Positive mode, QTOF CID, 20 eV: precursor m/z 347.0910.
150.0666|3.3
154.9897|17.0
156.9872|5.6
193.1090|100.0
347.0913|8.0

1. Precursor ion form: [M+H]+
2. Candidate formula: C16H15ClN4O3
3. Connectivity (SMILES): Clc1ccc(O)c(C(=O)N2CCN(C(=O)c3cnccn3)CC2)c1
